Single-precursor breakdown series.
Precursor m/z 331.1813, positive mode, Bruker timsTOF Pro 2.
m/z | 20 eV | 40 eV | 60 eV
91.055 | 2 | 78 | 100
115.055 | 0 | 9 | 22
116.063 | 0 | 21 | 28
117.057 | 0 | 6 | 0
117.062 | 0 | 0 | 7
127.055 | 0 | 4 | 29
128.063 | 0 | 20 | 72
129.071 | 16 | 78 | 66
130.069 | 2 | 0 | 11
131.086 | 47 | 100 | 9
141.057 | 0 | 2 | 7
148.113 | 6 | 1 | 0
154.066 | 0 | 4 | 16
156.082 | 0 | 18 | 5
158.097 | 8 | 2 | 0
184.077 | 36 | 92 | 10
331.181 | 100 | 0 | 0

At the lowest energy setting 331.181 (C22H23N2O+) is the base peak; at the highest, 91.055 (C7H7+) is.
Adduct	[M+H]+
Fragments	184.077 C12H10NO+, 156.082 C11H10N+, 154.066 C11H8N+, 131.086 C10H11+, 129.071 C10H9+, 128.063 C10H8+, 127.055 C10H7+, 116.063 C9H8+
Formula	C22H22N2O
Smiles	O=C(c1cc2c(C3CC3)cccc2[nH]1)N1CC(Cc2ccccc2)C1
